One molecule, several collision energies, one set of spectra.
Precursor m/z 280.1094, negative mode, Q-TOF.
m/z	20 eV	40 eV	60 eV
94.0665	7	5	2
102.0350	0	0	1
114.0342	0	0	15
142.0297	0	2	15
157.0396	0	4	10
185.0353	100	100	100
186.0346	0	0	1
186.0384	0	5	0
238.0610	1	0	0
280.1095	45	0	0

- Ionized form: [M-H]-
- MS2 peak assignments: 185.0353 C10H5N2O2-, 142.0297 C9H4NO-, 114.0342 C8H4N-
- Provide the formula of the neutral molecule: C16H15N3O2
- Annotation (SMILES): CC1CC(C#N)(C(=O)Nc2ccc3cc[nH]c(=O)c3c2)C1
- Identify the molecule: 1-cyano-3-methyl-N-(1-oxo-1,2-dihydroisoquinolin-7-yl)cyclobutane-1-carboxamide
